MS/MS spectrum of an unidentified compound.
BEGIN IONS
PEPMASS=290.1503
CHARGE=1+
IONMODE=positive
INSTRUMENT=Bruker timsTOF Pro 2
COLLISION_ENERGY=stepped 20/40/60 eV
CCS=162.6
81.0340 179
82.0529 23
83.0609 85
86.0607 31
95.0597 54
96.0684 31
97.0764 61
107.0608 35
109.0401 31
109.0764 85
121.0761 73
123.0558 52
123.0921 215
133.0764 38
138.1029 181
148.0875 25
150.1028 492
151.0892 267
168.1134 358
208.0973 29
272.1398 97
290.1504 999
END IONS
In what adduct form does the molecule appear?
[M+H]+
If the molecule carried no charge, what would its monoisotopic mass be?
289.1426
Elemental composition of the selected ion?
C15H20N3O3+
Major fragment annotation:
168.1134 C8H14N3O+, 150.1028 C8H12N3+, 138.1029 C7H12N3+, 123.0921 C7H11N2+, 81.0340 C5H5O+
The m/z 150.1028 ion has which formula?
C8H12N3+
Which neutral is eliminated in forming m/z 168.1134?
C7H6O2
State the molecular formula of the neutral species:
C15H19N3O3
Total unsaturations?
8
Identify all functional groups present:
amide, furan, imidazole
Name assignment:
3-(furan-2-yl)-N-[(2S,3S)-2-(1-methyl-1H-imidazol-2-yl)oxolan-3-yl]propanamide
2D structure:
Cn1ccnc1C1OCCC1NC(=O)CCc1ccco1
